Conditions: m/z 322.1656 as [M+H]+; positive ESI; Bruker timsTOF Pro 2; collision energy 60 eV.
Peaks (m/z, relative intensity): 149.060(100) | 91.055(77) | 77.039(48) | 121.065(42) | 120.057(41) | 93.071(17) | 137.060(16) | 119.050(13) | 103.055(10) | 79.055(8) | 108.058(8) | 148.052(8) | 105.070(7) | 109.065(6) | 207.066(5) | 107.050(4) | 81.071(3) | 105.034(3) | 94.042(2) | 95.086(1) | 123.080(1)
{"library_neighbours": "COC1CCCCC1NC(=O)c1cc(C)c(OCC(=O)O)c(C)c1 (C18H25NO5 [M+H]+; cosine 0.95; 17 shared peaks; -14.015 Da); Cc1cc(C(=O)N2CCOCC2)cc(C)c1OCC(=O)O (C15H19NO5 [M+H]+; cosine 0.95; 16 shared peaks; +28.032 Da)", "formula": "C17H23NO5", "fragments": "149.060 C9H9O2+, 137.060 C8H9O2+, 121.065 C8H9O+, 120.057 C8H8O+, 119.050 C8H7O+, 93.071 C7H9+, 91.055 C7H7+, 77.039 C6H5+", "name": "2-[2,6-dimethyl-4-(5-methyl-1,4-oxazepane-4-carbonyl)phenoxy]acetic acid", "smiles": "Cc1cc(C(=O)N2CCOCCC2C)cc(C)c1OCC(=O)O"}
